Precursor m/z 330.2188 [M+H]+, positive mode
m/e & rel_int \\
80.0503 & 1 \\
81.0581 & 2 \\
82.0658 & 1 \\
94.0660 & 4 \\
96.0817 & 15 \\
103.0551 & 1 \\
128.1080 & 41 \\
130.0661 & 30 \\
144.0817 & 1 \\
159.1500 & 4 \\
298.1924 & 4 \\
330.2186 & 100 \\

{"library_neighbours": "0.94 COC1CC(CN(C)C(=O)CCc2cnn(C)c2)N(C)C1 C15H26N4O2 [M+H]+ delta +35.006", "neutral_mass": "329.2103", "formula": "C19H27N3O2", "fragments": "130.0661 C9H8N+; 128.1080 C7H14NO+; 96.0817 C6H10N+", "smiles": "COC1CC(CN(C)C(=O)CCc2ccc3[nH]ccc3c2)N(C)C1", "instrument": "Bruker timsTOF Pro 2", "collision_energy": "stepped 20/40/60 eV", "ccs": "176.2"}
